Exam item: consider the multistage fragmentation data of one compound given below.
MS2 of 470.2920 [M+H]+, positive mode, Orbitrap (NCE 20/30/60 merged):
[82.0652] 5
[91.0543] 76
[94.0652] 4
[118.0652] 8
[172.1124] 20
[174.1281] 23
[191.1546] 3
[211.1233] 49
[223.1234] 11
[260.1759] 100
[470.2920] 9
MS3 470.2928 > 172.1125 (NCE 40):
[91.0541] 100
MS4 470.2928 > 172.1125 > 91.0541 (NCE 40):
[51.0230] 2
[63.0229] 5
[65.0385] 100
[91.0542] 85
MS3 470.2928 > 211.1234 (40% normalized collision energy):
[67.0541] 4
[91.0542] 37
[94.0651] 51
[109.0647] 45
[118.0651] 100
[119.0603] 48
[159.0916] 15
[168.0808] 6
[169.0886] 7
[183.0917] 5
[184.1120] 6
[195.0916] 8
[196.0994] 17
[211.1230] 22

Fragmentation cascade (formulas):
C29H36N5O+ -(C17H22N4O)-> C12H14N+ -(C5H7N)-> C7H7+
C29H36N5O+ -(C15H21N3O)-> C14H15N2+
formula	C29H35N5O
class	Benzylpiperidines
smiles	Cc1ccc(-n2cc(C3=CCN(CC(=O)NC4CCN(Cc5ccccc5)CC4)CC3)cn2)cc1
name	N-(1-BENZYLPIPERIDIN-4-YL)-2-{4-[1-(4-METHYLPHENYL)-1H-PYRAZOL-4-YL]-1,2,3,6-TETRAHYDROPYRIDIN-1-YL}ACETAMIDE
